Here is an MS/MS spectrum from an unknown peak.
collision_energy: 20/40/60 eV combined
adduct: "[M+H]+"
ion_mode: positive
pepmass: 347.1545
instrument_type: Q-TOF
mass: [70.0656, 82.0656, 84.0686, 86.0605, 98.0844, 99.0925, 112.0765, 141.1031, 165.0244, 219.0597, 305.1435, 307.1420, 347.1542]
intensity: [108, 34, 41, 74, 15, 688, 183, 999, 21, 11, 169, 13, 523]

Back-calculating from [M+H]+, 347.1545 - 1.0073 yields a neutral mass of 346.1472 Da.
formula_candidates=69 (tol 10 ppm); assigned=C17H22N4O2S; error=+2.5 ppm; rdbe=9
Identify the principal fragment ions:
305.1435 C15H21N4OS+, loss of ketene (C2H2O)
141.1031 C7H13N2O+, loss of C10H10N2OS
112.0765 C6H10NO+, loss of C11H13N3OS
99.0925 C5H11N2+, loss of C12H12N2O2S
86.0605 C4H8NO+, loss of C13H15N3OS
84.0686 C4H8N2+, loss of C13H15N2O2S
82.0656 C5H8N+, loss of C12H15N3O2S
70.0656 C4H8N+, loss of C13H15N3O2S
Assign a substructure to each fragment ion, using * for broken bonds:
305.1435 *N1CCN(CC(=O)NCCc2nc3ccccc3s2)CC1
141.1031 *CN1CCN(C(C)=O)CC1
112.0765 *CCN(CC*)C(C)=O
99.0925 *CN1CCN(*)CC1
ID: CC(=O)N1CCN(CC(=O)NCCc2nc3ccccc3s2)CC1  FORMULA: C17H22N4O2S
